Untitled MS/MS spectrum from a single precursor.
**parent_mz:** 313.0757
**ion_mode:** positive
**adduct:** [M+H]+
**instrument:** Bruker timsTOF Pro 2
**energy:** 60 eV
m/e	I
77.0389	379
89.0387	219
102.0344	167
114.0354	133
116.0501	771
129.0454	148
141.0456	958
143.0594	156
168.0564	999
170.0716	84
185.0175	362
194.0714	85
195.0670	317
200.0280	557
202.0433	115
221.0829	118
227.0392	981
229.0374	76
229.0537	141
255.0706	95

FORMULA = C15H12N4O2S
SMILES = O=C1OCCC1Sc1ncnc2c1cnn2-c1ccccc1
